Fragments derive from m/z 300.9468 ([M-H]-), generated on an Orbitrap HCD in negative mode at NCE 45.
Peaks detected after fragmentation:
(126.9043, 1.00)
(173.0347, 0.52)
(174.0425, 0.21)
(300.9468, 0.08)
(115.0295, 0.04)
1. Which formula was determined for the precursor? C9H6IN2O2-
2. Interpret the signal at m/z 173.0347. C9H5N2O2-
3. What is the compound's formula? C9H7IN2O2
4. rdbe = 7
5. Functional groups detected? ester, methoxy, benzene ring, pyrazole
6. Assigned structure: COC(=O)c1ccc2n[nH]c(I)c2c1
